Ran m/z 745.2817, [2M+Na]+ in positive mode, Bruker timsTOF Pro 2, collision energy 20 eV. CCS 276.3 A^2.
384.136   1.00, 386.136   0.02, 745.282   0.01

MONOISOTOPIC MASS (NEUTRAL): 361.1460
Q: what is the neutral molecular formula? C18H23N3O3S
